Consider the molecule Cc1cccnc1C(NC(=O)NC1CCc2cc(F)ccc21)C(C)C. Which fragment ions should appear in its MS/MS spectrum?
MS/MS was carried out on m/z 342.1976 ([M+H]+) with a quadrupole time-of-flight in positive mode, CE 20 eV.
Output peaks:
strong (over 30%):
148.1128, 165.1395, 191.1187
medium (5 to 30%):
135.0611
weak (up to 5%):
208.1452, 342.1984
